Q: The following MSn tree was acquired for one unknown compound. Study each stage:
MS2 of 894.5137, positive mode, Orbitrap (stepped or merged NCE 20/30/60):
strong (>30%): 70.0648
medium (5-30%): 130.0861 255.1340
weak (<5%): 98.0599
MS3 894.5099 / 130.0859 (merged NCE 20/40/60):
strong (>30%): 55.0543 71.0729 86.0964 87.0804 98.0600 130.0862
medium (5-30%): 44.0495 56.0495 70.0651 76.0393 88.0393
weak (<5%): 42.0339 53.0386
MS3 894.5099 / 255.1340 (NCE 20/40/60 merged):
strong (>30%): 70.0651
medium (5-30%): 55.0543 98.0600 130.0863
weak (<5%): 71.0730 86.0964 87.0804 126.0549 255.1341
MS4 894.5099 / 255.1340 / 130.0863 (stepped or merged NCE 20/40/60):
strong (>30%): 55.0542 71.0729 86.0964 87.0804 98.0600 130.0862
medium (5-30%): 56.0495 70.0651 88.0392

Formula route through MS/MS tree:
C50H68N7O8+, minus C44H56N6O6 gives C6H12NO2+
C50H68N7O8+, minus C38H49N5O4 gives C12H19N2O4+, minus C6H7NO2 gives C6H12NO2+
Q: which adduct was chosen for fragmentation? [M+H]+. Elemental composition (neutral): C50H67N7O8. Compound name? Ombitasvir. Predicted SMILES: COC(=O)NC(C(=O)N1CCCC1C(=O)Nc1ccc(C2CCC(c3ccc(NC(=O)C4CCCN4C(=O)C(NC(=O)OC)C(C)C)cc3)N2c2ccc(C(C)(C)C)cc2)cc1)C(C)C.
